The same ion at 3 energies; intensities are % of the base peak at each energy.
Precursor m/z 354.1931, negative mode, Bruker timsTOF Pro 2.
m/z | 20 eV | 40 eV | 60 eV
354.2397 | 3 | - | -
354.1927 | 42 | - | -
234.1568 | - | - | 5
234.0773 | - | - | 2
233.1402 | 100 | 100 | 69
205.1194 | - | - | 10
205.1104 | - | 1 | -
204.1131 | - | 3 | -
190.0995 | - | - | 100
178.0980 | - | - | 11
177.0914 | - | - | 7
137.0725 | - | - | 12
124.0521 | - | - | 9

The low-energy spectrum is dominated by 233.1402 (C12H17N4O-), the high-energy spectrum by 190.0995 (C10H12N3O-).
Q: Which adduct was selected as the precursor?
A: [M-H]-
Q: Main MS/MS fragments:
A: 233.1402 C12H17N4O-, 190.0995 C10H12N3O-, 178.0980 C9H12N3O-, 137.0725 C7H9N2O-
Q: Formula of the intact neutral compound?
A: C19H25N5O2
Q: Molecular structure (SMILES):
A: CCc1[nH]ccc1C(=O)N1CCC(c2cc(O)nc(N3CCCC3)n2)C1
